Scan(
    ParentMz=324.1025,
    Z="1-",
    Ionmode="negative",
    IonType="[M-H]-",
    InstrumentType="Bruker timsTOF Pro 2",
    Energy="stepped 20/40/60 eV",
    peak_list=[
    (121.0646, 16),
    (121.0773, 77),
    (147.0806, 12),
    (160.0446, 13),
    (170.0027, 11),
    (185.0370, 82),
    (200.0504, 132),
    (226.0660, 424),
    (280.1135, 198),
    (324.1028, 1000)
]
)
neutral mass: 325.1096
fragments: 280.1135 C13H18N3O2S-; 226.0660 C9H12N3O2S-; 200.0504 C7H10N3O2S-; 121.0773 C7H9N2-
formula: C14H19N3O4S
rdbe: 7
groups: carboxylic acid, aniline nitrogen, sulfonamide, pyridine, pyrrolidine
smiles: CN(C)c1ccc(S(=O)(=O)N2C3CCC2C(C(=O)O)C3)cn1
